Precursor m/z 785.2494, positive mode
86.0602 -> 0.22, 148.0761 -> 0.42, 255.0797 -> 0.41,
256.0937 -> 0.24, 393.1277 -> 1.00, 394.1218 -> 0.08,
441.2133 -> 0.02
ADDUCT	[2M+H]+
FORMULA	C19H21FN2O4S
PRECURSOR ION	C38H43F2N4O8S2+
SMILES	CC(=O)NCc1ccc(S(=O)(=O)N2CCOCC2c2cccc(F)c2)cc1
NAME	N-[(4-{[3-(3-fluorophenyl)morpholin-4-yl]sulfonyl}phenyl)methyl]acetamide
INSTRUMENT	Bruker timsTOF Pro 2
COLLISION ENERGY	20/40/60 eV combined
CCS	261.5
